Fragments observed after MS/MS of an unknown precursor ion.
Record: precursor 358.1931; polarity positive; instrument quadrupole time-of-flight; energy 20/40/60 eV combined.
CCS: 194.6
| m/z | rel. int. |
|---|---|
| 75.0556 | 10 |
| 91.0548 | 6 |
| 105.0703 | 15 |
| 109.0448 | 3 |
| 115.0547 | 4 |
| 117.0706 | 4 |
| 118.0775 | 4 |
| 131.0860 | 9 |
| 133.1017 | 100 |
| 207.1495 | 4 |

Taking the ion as [M+H]+, the neutral mass is 358.1931 - 1.0073 = 357.1858 Da.
A 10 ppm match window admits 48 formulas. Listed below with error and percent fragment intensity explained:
C13H24FN9S -0.3 ppm, 100%
C20H24FN3O2 +1.6 ppm, 100%
C15H22F3N7 -8.6 ppm, 100%
Although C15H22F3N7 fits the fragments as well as C20H24FN3O2 does, the formula is C20H24FN3O2 (+1.6 ppm, RDBE 10).
Here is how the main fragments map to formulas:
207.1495 C12H19N2O+, loss of C8H6FNO
133.1017 C10H13+, loss of C10H12FN3O2
131.0860 C10H11+, loss of C10H14FN3O2
115.0547 C9H7+, loss of C11H18FN3O2
105.0703 C8H9+, loss of C12H16FN3O2
91.0548 C7H7+, loss of C13H18FN3O2; benzyl/tropylium
75.0556 C2H7N2O+, loss of C18H18FNO
Fragment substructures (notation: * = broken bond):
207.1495 *NCC(=O)NC(C)c1cc(C)ccc1C
133.1017 *C(C)c1cc(C)ccc1C
131.0860 *C(C)c1cc(C)ccc1C
105.0703 *c1cc(C)ccc1C
In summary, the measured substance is N(Cc1ccc(F)cc1)C(=O)NCC(=O)NC(C)c1cc(C)ccc1C, of composition C20H24FN3O2.
